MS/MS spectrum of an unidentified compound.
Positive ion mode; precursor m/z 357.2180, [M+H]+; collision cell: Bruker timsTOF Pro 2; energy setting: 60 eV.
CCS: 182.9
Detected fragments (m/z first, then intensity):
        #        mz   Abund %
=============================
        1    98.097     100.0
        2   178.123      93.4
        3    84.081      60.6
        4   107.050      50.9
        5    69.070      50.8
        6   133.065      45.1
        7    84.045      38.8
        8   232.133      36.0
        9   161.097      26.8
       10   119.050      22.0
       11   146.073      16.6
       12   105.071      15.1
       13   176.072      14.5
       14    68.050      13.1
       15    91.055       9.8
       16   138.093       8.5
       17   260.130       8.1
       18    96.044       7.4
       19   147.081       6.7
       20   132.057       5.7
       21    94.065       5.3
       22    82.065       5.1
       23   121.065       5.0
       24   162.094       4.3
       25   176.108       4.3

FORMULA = C21H28N2O3
SMILES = O=C(C1CC(=O)N(C2CCCC2)C1)N1CCC(c2ccc(O)cc2)CC1
